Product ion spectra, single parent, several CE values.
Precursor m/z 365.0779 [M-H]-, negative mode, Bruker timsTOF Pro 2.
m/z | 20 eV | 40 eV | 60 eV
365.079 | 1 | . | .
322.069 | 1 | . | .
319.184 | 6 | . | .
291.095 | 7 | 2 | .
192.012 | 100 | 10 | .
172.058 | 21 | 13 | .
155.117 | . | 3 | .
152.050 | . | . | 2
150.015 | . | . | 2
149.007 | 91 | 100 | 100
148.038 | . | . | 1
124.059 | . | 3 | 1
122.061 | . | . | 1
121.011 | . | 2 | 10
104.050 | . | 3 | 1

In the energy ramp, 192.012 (C9H6NO2S-) starts as the base peak and 149.007 (C8H5OS-) ends as it.
Which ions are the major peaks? 192.012 C9H6NO2S-; 172.058 C8H8F2NO-; 149.007 C8H5OS-. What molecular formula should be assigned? C17H16F2N2O3S. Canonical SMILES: Cc1ccc(NC(=O)c2ccccc2SCC(N)=O)cc1OC(F)F.
